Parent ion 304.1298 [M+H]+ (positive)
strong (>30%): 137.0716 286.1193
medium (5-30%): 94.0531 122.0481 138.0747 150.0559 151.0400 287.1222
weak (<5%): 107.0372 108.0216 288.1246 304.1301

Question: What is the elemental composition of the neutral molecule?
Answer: C15H17N3O4
Question: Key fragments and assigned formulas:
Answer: 286.1193 C15H16N3O3+; 151.0400 C8H7O3+; 150.0559 C8H8NO2+; 137.0716 C7H9N2O+; 122.0481 C6H6N2O+; 107.0372 C6H5NO+; 94.0531 C5H6N2+
Question: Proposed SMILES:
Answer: COc1cc(NC(=O)c2cc(C(C)C)[nH]n2)ccc1C(=O)O
Question: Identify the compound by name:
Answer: 2-methoxy-4-[5-(propan-2-yl)-1H-pyrazole-3-amido]benzoic acid
Question: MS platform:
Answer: Bruker timsTOF Pro 2
Question: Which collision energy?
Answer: stepped 20/40/60 eV
Question: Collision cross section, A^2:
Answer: 175.8
